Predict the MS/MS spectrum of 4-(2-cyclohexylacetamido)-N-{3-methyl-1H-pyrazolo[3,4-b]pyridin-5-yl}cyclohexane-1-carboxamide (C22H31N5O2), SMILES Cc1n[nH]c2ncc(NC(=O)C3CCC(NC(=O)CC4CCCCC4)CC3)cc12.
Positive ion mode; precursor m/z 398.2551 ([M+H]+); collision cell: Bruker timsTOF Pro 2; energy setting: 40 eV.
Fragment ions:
mz,intensity,formula
83.087,5,C6H11+
97.102,15,C7H13+
126.092,100,C7H12NO+
147.067,15,C7H7N4+
149.083,93,C7H9N4+
175.062,19,C8H7N4O+
256.156,15,C14H18N5+
257.141,70,C14H17N4O+
274.167,31,C14H20N5O+
CCS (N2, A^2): 206.2
